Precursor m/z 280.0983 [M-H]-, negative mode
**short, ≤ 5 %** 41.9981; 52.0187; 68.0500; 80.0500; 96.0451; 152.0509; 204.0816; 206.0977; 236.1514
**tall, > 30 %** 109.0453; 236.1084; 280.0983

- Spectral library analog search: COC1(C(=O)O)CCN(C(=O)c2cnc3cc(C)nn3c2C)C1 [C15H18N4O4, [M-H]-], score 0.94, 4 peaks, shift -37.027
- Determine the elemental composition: C14H16FNO4
- Annotated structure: Cc1cc(F)ccc1C(=O)NC1(C(=O)O)CCOCC1
- Which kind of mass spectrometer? Orbitrap ID-X
- Collision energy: NCE 30
